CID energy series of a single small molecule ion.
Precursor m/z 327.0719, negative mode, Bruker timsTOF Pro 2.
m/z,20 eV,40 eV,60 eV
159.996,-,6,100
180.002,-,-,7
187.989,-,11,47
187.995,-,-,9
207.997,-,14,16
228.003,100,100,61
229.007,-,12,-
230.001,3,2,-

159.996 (C9H3ClN-) becomes the base peak at high energy, while 228.003 (C10H5ClF2NO-) holds that role at low energy.
Q: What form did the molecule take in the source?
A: [M-H]-
Q: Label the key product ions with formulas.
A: 228.003 C10H5ClF2NO-, 207.997 C10H4ClFNO-, 187.989 C10H3ClNO-, 159.996 C9H3ClN-
Q: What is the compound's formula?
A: C15H15ClF2N2O2
Q: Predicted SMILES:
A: CC(C)NC(=O)COc1cc(C(F)F)nc2ccc(Cl)cc12
Q: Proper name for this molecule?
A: 2-{[6-chloro-2-(difluoromethyl)quinolin-4-yl]oxy}-N-(propan-2-yl)acetamide
